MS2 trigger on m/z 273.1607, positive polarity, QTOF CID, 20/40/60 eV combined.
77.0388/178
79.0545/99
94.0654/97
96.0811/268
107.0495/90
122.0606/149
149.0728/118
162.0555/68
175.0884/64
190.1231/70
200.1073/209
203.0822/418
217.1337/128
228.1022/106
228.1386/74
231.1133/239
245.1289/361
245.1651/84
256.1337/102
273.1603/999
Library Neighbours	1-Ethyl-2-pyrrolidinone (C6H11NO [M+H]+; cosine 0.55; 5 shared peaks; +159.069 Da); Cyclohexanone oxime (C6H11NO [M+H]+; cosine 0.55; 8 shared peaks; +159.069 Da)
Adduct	[M+H]+
Formula	C16H20N2O2
Rdbe	8
Groups	amide, nitrile, benzene ring
Smiles	CCOc1cc(NC(=O)C2(C#N)CCCC2)ccc1C
Name	1-cyano-N-(3-ethoxy-4-methylphenyl)cyclopentane-1-carboxamide
